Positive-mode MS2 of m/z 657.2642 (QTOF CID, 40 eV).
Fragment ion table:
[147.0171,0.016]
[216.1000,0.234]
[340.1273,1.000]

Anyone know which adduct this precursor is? [2M+Na]+
Formula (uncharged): C16H19N3O4
Annotate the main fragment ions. 340.1273 C16H19N3NaO4+, 216.1000 C11H15NNaO2+
Functional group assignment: urea; benzene ring
Molecular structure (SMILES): n1oc(C)cc1NC(=O)N(CC)Cc1cccc2c1OCCO2
